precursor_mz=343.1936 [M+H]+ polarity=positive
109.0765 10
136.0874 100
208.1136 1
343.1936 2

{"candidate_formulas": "C19H23FN4O (+2.1 ppm), C11H22N10O3 (-3.8 ppm), C13H25F3N4O3 (-4.5 ppm), C15H32Cl2N2O2 (+6.5 ppm), C21H26O4 (+9.4 ppm); 42 CHNOPSFCl formulas within 10 ppm", "formula": "C19H23FN4O", "smiles": "Cn1ncc2c1CCNC2C(=O)N1CCC(c2ccccc2F)CC1", "instrument": "Bruker timsTOF Pro 2", "collision_energy": "20/40/60 eV combined", "ccs": "188.0"}
